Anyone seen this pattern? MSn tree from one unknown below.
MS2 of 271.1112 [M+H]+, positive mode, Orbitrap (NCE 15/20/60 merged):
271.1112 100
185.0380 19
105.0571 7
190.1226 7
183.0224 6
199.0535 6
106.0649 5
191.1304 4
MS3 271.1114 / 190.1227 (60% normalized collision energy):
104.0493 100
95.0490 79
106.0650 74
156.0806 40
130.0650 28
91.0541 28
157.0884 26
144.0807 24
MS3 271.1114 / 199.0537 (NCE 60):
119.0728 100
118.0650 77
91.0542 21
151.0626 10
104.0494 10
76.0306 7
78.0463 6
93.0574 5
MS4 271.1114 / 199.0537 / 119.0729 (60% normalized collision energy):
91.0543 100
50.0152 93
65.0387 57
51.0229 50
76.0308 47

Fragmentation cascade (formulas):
C12H19N2O3S+, minus H3NO2S gives C12H16NO+
C12H19N2O3S+, minus C4H8O gives C8H11N2O2S+, minus H2NO2S gives C8H9N+
Question: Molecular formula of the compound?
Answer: C12H18N2O3S
Question: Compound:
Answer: 4-[4-(hydroxymethyl)piperidin-1-yl]benzenesulfonamide
Question: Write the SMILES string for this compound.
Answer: c1cc(N2CCC(CO)CC2)ccc1S(N)(=O)=O
